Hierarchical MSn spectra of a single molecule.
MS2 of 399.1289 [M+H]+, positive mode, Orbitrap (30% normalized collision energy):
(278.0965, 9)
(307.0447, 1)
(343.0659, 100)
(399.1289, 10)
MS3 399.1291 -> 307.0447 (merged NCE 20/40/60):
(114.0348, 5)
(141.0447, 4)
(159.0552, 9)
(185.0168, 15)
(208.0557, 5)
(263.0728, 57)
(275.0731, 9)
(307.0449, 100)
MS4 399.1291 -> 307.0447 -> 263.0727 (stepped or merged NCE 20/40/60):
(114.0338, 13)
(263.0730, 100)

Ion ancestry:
C20H20FN4O2S+ -(C4H12O2)-> C16H8FN4S+ -(CS)-> C15H8FN4+
1. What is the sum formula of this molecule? C20H19FN4O2S
2. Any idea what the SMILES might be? CC(C)(C)S(=O)(=O)c1ccc2nccc(Nc3n[nH]c4ccc(F)cc34)c2c1
